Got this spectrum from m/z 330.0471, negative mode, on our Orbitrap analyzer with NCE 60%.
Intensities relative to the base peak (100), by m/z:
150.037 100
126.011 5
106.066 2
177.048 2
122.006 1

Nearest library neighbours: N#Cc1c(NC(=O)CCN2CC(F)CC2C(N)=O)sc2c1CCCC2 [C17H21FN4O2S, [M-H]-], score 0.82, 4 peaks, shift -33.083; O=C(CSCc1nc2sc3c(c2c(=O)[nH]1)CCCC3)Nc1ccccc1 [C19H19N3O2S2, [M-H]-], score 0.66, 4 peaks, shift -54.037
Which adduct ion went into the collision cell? [M-H]-
Formula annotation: C16H14ClN3OS
In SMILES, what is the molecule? C(=O)(Nc1cccc(Cl)c1)Nc1sc2c(c1C#N)CCCC2
Title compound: 1-(3-chlorophenyl)-3-(3-cyano-4,5,6,7-tetrahydro-1-benzothiophen-2-yl)urea
